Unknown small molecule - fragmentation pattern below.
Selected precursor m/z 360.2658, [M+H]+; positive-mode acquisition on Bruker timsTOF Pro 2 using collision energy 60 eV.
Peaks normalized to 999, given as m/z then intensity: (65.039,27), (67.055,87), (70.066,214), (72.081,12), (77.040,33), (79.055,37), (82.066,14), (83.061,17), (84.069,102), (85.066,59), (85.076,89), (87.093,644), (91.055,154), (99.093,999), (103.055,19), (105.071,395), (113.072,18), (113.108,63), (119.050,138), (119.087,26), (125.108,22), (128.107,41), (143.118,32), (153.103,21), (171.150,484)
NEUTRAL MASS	359.2573
FRAGMENTS	171.150 C9H19N2O+, 99.093 C5H11N2+, 87.093 C4H11N2+
FORMULA	C21H33N3O2
RDBE	7
GROUPS	tertiary amine, urea, benzene ring, piperazine
SMILES	Cc1ccccc1C(C)(C)CNC(=O)N1CCN(C2CCOCC2)CC1
